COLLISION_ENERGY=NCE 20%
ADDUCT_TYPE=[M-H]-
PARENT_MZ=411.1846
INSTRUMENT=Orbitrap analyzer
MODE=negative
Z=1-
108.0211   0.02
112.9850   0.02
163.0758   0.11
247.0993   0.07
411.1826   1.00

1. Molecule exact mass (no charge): 412.1918
2. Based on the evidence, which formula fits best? C24H29ClN2O2
3. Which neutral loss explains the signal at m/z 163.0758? C14H17ClN2
4. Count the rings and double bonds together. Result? 11
5. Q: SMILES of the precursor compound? CC(C)(Cc1c[nH]c2ccc(Cl)cc12)NCCOc1ccccc1OCC1CC1
